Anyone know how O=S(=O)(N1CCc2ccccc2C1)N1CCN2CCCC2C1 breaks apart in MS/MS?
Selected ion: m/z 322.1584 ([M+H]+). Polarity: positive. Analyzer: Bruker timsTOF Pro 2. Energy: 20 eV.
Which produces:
125.108 11 C7H13N2+
189.070 100
191.066 5
322.159 39 C16H24N3O2S+
